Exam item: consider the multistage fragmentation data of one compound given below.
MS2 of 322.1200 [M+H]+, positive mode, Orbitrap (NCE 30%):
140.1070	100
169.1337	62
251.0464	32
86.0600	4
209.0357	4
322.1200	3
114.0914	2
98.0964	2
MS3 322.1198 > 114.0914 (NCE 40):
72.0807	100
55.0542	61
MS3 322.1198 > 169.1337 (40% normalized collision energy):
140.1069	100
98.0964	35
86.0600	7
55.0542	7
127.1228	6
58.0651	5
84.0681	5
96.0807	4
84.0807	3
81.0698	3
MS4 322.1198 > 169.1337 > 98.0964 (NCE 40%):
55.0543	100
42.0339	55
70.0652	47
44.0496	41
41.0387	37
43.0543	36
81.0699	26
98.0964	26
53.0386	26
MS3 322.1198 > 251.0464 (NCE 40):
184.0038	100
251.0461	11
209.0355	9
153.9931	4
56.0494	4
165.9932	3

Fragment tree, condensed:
C13H19F3N3OS+ -(C7H7F3N2S)-> C6H12NO+
C13H19F3N3OS+ -(C4H2F3NS)-> C9H17N2O+ -(C3H5NO)-> C6H12N+
C13H19F3N3OS+ -(C4H9N)-> C9H10F3N2OS+
1. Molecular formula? C13H18F3N3OS
2. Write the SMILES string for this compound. FC(F)(F)c1cnc(CN2CCN(C(C)=O)CC2(C)C)s1
